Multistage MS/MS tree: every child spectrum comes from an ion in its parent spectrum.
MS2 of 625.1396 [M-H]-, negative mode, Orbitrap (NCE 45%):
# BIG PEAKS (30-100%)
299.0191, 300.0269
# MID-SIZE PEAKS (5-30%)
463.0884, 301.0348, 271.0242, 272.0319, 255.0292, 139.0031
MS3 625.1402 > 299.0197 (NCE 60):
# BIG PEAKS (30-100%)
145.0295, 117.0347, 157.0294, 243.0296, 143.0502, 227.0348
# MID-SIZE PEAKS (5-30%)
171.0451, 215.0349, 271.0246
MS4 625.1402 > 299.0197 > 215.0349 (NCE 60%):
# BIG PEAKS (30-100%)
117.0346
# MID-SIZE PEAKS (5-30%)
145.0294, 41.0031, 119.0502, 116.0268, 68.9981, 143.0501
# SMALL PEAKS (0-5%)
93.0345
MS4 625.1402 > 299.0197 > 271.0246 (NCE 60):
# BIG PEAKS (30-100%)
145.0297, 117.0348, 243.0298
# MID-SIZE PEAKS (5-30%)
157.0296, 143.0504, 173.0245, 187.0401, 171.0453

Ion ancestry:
C27H29O17- -(C12H22O10)-> C15H7O7- -(CO)-> C14H7O6-
Question: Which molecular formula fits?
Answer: C27H30O17
Question: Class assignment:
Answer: Flavonoids
Question: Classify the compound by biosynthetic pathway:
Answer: Shikimates and Phenylpropanoids / Flavonoids / Flavonols
Question: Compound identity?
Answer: Linocinamarin
Question: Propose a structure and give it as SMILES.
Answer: O=c1c(OC2OC(CO)C(O)C(O)C2O)c(-c2ccc(O)cc2)oc2c(OC3OC(CO)C(O)C(O)C3O)c(O)cc(O)c12
Question: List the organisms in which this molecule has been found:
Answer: Rhodiola rosea
